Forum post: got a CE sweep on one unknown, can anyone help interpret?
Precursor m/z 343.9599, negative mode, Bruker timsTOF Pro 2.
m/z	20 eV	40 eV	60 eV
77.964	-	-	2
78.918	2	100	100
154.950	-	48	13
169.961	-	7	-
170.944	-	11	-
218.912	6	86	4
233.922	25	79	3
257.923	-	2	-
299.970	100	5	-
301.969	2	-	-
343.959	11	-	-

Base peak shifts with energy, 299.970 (C11H11BrNO2S-) first, then 78.918 (Br-) at the top of the ramp.
- Which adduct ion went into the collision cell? [M-H]-
- Label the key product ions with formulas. 299.970 C11H11BrNO2S-; 233.922 C6H5BrNO2S-; 218.912 C6H4BrO2S-; 170.944 C6H4BrO-; 154.950 C6H4Br-; 78.918 Br-
- Formula: C12H12BrNO4S
- Annotated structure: O=C(O)c1ccc(S(=O)(=O)NC2CC=CC2)c(Br)c1
